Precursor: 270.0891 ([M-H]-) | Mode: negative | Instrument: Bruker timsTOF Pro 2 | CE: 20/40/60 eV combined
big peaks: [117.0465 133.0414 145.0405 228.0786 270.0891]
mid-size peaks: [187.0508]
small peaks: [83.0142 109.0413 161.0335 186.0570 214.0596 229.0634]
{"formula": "C14H13N3O3", "smiles": "Cc1noc(C)c1C(=O)N1CC(=O)Nc2ccccc21"}
